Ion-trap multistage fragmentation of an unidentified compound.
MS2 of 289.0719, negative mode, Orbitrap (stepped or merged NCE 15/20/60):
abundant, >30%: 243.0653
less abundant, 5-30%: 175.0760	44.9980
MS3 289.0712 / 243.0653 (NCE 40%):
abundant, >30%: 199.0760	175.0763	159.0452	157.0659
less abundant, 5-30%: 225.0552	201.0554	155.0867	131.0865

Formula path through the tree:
C15H13O6-, minus CH2O2 gives C14H11O4-
adduct	[M+HCOO]-
formula	C14H12O4
class	Stilbenes
np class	Shikimates and Phenylpropanoids; Stilbenoids
smiles	Oc1cc(O)ccc1C=Cc1cc(O)cc(O)c1
name	Oxyresveratrol
